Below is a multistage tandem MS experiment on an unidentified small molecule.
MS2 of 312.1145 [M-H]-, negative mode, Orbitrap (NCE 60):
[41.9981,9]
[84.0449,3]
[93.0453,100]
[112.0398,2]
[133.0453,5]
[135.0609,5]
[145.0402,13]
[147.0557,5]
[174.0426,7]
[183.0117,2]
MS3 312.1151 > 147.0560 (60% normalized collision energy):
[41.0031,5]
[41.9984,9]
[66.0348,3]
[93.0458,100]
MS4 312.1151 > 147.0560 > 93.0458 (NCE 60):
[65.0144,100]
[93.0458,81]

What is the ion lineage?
C17H15FN3O2- -(C9H8FNO)-> C8H7N2O- -(C3H2O)-> C5H5N2-
{"formula": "C17H16FN3O2", "smiles": "CN1C(=O)CC(C(=O)Nc2ccncc2)C1c1ccc(F)cc1"}
